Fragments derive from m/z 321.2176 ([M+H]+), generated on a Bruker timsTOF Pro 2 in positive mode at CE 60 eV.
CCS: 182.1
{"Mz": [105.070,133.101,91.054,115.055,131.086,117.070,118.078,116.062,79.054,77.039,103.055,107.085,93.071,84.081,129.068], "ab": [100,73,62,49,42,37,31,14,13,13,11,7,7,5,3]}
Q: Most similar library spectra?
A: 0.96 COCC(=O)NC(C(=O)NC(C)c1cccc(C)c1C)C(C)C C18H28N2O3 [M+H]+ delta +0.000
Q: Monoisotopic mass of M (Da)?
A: 320.2100
Q: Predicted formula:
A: C18H28N2O3
Q: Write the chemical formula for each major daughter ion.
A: 133.101 C10H13+, 131.086 C10H11+, 115.055 C9H7+, 105.070 C8H9+, 91.054 C7H7+
Q: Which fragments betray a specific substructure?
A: 91.054 = benzyl/tropylium; 77.039 = phenyl
Q: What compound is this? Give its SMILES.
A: COCC(=O)NC(C(=O)NC(C)c1cc(C)ccc1C)C(C)C
